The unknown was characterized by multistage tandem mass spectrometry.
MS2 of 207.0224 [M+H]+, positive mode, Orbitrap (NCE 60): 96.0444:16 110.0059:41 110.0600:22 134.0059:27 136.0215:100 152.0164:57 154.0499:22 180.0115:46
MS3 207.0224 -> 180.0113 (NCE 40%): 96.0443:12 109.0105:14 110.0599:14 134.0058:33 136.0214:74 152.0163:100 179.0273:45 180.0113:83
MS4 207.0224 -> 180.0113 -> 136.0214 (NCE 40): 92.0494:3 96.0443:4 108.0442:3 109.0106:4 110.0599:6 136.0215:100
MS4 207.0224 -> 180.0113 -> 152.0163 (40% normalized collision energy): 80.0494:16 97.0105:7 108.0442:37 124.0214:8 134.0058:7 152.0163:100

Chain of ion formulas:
C9H7N2O2S+ -(CHN)-> C8H6NO2S+ -(CO2)-> C7H6NS+
C9H7N2O2S+ -(CHN)-> C8H6NO2S+ -(CO)-> C7H6NOS+
Formula: C9H6N2O2S
Smiles: O=C(O)c1ccc(-c2cscn2)nc1
